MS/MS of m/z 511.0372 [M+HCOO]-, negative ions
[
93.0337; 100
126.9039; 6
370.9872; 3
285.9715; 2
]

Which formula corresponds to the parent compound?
C19H19IN2O4
Enter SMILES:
Cc1cc(I)ccc1NC(=O)C1CC(O)CN1C(=O)Oc1ccccc1
Compound:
phenyl 4-hydroxy-2-[(4-iodo-2-methylphenyl)carbamoyl]pyrrolidine-1-carboxylate
Which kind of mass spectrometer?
Orbitrap ID-X
CE:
NCE 15/20/60 merged
